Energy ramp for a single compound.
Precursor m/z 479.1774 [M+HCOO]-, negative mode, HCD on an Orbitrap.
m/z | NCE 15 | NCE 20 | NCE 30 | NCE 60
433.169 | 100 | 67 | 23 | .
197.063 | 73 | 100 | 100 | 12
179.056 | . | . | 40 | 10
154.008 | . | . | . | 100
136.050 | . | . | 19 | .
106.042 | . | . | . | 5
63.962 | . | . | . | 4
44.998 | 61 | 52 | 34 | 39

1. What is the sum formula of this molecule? C21H27FN4O3S
2. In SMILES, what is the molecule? CC(C)S(=O)(=O)c1ccc(CC(=O)NCC2CCN(c3ncc(F)cn3)CC2)cc1
